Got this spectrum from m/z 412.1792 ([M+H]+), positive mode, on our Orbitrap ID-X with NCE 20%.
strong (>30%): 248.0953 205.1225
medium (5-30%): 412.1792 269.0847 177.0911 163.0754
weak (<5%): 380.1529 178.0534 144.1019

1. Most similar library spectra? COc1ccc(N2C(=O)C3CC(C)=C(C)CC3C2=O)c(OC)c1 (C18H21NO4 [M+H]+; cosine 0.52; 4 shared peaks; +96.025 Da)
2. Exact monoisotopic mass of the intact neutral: 411.1716
3. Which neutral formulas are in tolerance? C16H26ClN9S (-0.3 ppm), C20H29NO6S (+0.9 ppm), C20H27ClFN3O3 (-1.4 ppm), C13H26F5N5O2S (-2.0 ppm), C12H24F2N9O3P (+2.8 ppm); 55 CHNOPSFCl formulas within 5 ppm
4. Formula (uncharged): C20H29NO6S
5. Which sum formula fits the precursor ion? C20H30NO6S+
6. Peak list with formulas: 269.0847 C13H17O4S+, 248.0953 C10H18NO4S+, 205.1225 C13H17O2+, 177.0911 C11H13O2+, 163.0754 C10H11O2+
7. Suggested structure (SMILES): COC(=O)C1CCN(S(=O)(=O)CCCOc2cccc3c2OC(C)(C)C3)CC1
